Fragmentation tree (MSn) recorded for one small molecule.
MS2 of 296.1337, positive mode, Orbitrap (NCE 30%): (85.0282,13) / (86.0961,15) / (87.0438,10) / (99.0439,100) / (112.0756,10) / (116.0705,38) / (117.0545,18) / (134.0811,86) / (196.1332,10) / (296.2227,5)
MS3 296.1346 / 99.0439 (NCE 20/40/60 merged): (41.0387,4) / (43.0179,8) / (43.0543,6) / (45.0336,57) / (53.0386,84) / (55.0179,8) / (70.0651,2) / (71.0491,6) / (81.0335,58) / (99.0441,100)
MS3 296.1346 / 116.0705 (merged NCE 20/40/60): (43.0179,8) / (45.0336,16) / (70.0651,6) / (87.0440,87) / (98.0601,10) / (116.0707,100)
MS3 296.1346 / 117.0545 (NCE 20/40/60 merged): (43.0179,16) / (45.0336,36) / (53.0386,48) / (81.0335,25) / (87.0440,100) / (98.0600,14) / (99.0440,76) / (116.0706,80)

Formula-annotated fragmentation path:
C11H22NO8+, minus C6H15NO6 gives C5H7O2+
C11H22NO8+, minus C6H13NO5 gives C5H9O3+
Question: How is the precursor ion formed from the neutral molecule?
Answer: [M+NH4]+
Question: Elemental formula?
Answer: C11H18O8
Question: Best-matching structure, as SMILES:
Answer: C=C(CCOC1OC(CO)C(O)C(O)C1O)C(=O)O
Question: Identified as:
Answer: Securiterpenoside
